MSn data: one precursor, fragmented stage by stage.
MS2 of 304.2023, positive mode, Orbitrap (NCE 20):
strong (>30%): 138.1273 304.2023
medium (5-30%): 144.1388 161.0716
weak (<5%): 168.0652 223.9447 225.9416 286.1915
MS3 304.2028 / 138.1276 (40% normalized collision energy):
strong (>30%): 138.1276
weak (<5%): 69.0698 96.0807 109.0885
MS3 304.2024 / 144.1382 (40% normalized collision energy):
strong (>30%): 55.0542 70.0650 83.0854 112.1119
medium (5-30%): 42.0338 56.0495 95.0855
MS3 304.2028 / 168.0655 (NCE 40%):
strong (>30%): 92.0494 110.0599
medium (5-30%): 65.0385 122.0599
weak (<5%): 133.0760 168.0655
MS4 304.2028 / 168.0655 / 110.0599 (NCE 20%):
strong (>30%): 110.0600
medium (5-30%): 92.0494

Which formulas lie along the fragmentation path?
C17H26N3O2+, minus C8H10N2O2 gives C9H16N+
Adduct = [M+H]+
Formula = C17H25N3O2
Smiles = n1cc(C)cc(OC)c1C(=O)NCC1CCN(C2CC2)CC1
